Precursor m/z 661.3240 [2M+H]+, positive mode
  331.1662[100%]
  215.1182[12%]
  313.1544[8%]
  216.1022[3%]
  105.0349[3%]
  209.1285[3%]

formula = C18H22N2O4
diagnostic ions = 105.0349 = benzoyl
smiles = c1ccccc1C(=O)N1CCC(C(=O)NCC2(C(=O)O)CC2)CC1
instrument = Bruker timsTOF Pro 2
collision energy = 40 eV
ccs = 258.2
